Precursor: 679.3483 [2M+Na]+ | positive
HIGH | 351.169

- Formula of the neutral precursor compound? C19H24N2O3
- Interpreted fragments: 351.169 C19H24N2NaO3+
- MS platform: Bruker timsTOF Pro 2
- Energy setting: stepped 20/40/60 eV
- Collision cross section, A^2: 258.5
